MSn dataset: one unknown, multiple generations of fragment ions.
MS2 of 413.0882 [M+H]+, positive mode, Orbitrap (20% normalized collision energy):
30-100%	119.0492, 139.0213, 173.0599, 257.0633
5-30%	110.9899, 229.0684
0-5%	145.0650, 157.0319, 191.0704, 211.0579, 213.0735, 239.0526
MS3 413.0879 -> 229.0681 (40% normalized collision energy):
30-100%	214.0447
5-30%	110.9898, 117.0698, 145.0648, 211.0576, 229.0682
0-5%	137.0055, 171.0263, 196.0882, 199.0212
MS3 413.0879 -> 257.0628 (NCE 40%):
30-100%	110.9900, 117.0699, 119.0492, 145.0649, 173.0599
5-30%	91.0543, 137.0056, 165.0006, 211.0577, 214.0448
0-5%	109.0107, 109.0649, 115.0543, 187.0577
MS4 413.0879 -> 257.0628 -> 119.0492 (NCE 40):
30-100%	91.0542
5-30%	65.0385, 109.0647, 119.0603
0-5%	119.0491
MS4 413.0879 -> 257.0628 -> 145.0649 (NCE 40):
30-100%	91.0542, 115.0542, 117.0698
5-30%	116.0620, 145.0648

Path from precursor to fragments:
C22H21O4S2+ -(C8H8O3S)-> C14H13OS+
C22H21O4S2+ -(C7H8O2S)-> C15H13O2S+ -(C7H6OS)-> C8H7O+
C22H21O4S2+ -(C7H8O2S)-> C15H13O2S+ -(C5H4OS)-> C10H9O+
1. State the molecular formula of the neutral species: C22H20O4S2
2. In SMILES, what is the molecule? Cc1ccc(C(=O)C(CC(=O)c2ccsc2)S(=O)(=O)c2ccc(C)cc2)cc1
